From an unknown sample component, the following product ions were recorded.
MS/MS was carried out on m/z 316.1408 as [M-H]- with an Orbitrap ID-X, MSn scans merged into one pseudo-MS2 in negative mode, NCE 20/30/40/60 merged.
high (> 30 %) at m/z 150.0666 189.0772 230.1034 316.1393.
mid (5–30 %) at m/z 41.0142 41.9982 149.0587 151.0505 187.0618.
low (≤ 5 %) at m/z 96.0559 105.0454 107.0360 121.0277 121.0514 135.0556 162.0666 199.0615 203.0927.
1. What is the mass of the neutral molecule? 317.1488
2. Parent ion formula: C15H18N5O3-
3. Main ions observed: 230.1034 C11H12N5O-, 189.0772 C9H9N4O-, 187.0618 C9H7N4O-, 151.0505 C7H7N2O2-, 150.0666 C7H8N3O-, 149.0587 C7H7N3O-, 121.0277 C5H3N3O-, 41.9982 CNO-
4. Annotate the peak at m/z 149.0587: C7H7N3O-
5. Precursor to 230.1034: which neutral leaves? C4H6O2
6. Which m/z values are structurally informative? 41.9982 = cyanate
7. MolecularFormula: C15H19N5O3
8. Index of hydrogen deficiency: 9
9. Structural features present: amide; pyrazole; pyrimidine
10. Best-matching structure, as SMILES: CCOCC(=O)Nc1cc(C)nn1-c1nc(=O)c2c([nH]1)CCC2
